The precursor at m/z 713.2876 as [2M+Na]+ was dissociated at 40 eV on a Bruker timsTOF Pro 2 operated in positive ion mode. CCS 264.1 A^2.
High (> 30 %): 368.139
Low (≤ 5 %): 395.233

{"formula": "C18H20FN3O3", "precursor_ion": "C36H40F2N6NaO6+"}
